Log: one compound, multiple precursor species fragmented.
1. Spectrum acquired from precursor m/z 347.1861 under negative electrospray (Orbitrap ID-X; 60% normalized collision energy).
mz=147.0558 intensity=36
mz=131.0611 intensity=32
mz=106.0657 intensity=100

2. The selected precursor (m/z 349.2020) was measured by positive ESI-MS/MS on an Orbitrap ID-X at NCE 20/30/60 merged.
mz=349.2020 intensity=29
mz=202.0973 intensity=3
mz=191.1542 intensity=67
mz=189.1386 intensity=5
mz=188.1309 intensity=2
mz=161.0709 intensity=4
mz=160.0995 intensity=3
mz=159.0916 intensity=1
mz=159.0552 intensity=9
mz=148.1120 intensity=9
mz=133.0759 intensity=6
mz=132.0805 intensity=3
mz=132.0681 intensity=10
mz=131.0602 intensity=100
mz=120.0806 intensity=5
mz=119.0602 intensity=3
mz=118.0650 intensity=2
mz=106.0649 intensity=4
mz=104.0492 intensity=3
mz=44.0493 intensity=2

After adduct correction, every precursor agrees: 348.1934 from 347.1861 as [M-H]-; 348.1947 from 349.2020 as [M+H]+.
Molecular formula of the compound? C21H24N4O
Annotated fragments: from the [M+H]+ precursor, 191.1542 C12H19N2+, 159.0552 C9H7N2O+, 148.1120 C10H14N+, 132.0681 C8H8N2+, 131.0602 C8H7N2+
Candidate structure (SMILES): CCC1CN(c2ccccc2)CCN1C(=O)Cc1c[nH]c2ncccc12
